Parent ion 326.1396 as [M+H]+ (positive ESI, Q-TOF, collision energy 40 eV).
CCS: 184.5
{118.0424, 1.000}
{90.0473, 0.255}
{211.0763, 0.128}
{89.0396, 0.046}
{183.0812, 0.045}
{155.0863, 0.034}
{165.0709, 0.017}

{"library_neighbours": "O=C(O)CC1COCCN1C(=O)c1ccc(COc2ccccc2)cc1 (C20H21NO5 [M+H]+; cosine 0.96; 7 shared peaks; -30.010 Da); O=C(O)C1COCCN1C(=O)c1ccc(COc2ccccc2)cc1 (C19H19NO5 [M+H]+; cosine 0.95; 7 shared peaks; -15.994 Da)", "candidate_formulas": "C12H19N7O2S (+0.7 ppm), C19H19NO4 (+2.8 ppm), C13H28NO2PS2 (+7.4 ppm); 44 CHNOPSFCl formulas within 10 ppm", "formula": "C19H19NO4", "fragments": "211.0763 C14H11O2+; 118.0424 C8H6O+; 90.0473 C7H6+", "smiles": "O=C(O)C1CCCN1C(=O)c1ccc(COc2ccccc2)cc1"}
